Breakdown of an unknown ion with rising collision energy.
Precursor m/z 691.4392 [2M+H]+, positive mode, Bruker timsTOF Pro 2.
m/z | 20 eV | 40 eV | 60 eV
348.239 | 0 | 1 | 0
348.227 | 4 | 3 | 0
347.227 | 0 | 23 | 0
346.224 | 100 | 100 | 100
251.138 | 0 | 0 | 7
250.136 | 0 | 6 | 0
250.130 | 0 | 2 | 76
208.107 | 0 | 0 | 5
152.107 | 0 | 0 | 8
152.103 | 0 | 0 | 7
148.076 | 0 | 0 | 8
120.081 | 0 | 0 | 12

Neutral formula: C18H27N5O2
Deduced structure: COCCn1nnc2c1CC(c1nc(C(C)(C)C3CCC3)no1)CC2
